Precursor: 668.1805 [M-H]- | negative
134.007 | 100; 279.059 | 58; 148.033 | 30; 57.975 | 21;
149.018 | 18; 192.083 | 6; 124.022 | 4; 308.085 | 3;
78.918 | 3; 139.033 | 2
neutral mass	669.1880
formula	C35H32FN5O4S2
fragments	192.083 C11H11FNO-; 149.018 C7H5N2S-; 134.007 C7H4NS-; 124.022 C6H6NS-
class	Organoheterocyclic compounds > Tetrahydroisoquinolines
groups	carboxylic acid; amide; tertiary amine; benzene ring; thiazole; aryl fluoride; alkyne
smiles	CN(C)CC#Cc1ccc(OCCCc2sc(N3CCc4cccc(C(=O)Nc5nc6ccccc6s5)c4C3)nc2C(=O)O)c(F)c1
instrument	Orbitrap ID-X
collision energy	NCE 60
